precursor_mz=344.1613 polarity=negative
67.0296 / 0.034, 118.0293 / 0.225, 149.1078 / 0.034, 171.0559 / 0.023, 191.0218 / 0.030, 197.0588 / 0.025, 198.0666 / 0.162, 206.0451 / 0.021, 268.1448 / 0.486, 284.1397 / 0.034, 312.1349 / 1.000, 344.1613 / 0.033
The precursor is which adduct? [M-H]-. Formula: C18H23N3O4. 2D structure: O=C(NC(C(=O)OC)c1cccc(O)c1)c1ccnn1C(CC)CC. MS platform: Orbitrap ID-X. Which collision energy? 30% (normalized).
